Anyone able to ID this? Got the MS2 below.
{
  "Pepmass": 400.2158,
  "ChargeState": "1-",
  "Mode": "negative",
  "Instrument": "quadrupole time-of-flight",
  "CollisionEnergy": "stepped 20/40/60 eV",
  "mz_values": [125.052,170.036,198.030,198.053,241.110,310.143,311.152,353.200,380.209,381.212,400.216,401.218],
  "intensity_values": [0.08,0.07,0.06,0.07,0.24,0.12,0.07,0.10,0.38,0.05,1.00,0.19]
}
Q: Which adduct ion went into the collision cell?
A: [M-H]-
Q: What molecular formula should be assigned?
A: C21H28FN5O2
Q: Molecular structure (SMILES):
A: CCCn1cc(C(=O)Nc2cc(NC(=O)CN3CCCCC3C)ccc2F)cn1
